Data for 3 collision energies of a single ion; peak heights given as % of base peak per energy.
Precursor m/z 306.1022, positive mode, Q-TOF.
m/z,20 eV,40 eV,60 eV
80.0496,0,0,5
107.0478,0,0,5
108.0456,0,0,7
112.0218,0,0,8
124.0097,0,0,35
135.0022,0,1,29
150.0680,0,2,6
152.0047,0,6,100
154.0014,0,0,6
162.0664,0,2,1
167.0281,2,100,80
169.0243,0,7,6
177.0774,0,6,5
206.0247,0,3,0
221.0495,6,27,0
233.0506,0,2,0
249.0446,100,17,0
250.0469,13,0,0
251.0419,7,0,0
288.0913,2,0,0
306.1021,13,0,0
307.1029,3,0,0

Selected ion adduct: [M+H]+. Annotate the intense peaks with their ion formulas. 249.0446 C10H9N4O2S+; 221.0495 C9H9N4OS+. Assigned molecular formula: C13H15N5O2S. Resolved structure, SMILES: COc1ccc(-n2cnnc2SCC(=O)NC2CC2)cn1.
